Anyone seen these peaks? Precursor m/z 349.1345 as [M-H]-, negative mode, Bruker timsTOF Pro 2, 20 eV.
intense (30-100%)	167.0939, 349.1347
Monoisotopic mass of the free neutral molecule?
350.1413
Deduce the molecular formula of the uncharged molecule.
C16H22N4O3S
Annotate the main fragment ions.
167.0939 C7H11N4O-
Groups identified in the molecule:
methoxy, sulfonamide, benzene ring, pyrrolidine
Substance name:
4-[(3S,4S)-1-[(3,4-dimethylphenyl)methanesulfonyl]-4-methoxypyrrolidin-3-yl]-1H-1,2,3-triazole
Q: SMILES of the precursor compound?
COC1CN(S(=O)(=O)Cc2ccc(C)c(C)c2)CC1c1c[nH]nn1
